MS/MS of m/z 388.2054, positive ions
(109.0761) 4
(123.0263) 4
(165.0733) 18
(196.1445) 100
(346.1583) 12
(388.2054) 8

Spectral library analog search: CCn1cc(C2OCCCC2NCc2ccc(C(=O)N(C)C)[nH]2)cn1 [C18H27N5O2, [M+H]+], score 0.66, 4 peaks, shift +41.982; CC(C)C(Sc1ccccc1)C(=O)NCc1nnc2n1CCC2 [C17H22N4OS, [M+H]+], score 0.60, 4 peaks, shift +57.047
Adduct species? [M+H]+
What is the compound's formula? C21H29N3O2S
Can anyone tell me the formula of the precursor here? C21H30N3O2S+
Note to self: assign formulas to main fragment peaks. 346.1583 C18H24N3O2S+, 196.1445 C10H18N3O+, 165.0733 C10H13S+
What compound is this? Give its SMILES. CC(C)Sc1ccc(CC(=O)N2CCC(c3nnc(C(C)C)o3)CC2)cc1
Which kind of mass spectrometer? Orbitrap ID-X
Collision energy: 30% (normalized)
